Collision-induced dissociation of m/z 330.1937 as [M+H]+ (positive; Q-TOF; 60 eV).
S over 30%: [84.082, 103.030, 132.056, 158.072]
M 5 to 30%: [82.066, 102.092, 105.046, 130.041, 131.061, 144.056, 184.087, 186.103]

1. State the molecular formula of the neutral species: C17H23N5O2
2. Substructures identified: alcohol; aniline nitrogen; nitrile; urea; pyridine; piperidine
3. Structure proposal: N#Cc1ccc(N2CCC(NC(=O)N3CCCC(O)C3)CC2)nc1
